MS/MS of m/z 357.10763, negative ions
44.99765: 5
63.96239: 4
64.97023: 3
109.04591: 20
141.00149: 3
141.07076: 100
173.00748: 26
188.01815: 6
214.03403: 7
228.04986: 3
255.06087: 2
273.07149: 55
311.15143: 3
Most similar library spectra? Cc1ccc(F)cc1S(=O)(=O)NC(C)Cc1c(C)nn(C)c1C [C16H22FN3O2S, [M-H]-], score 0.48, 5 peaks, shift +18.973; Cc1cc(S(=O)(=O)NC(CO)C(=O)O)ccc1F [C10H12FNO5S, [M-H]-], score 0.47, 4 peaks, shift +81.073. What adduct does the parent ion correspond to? [M-H]-. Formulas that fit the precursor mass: C11H21ClF2N6OS (-1.4 ppm), C12H19FN8S2 (-2.5 ppm), C22H18N2OS (+2.6 ppm), C15H22ClF3O4 (-2.7 ppm), C13H21ClF6O2 (+4.1 ppm); 50 CHNOPSFCl formulas within 5 ppm. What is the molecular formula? C22H18N2OS. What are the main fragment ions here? 214.03403 C12H8NOS-. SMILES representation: c1(CC(=O)NCc2cncc(-c3ccsc3)c2)cccc2ccccc12. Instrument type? Orbitrap ID-X, MSn scans merged into one pseudo-MS2. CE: stepped or merged NCE 20/30/40/60.
